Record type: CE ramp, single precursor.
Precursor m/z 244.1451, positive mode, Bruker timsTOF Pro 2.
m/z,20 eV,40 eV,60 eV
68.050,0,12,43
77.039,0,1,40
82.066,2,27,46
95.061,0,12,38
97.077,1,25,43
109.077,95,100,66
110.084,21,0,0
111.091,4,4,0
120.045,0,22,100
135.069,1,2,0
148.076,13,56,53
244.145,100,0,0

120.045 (C7H6NO+) becomes the base peak at high energy, while 244.145 (C14H18N3O+) holds that role at low energy.
ADDUCT: [M+H]+
FRAGMENTS: 148.076 C9H10NO+; 120.045 C7H6NO+; 110.084 C6H10N2+; 109.077 C6H9N2+; 97.077 C5H9N2+; 95.061 C5H7N2+; 77.039 C6H5+
FORMULA: C14H17N3O
NAME: 4-[(1,3-dimethyl-1H-pyrazol-4-yl)methyl]-3,4-dihydro-2H-1,4-benzoxazine
SMILES: Cc1nn(C)cc1CN1CCOc2ccccc21
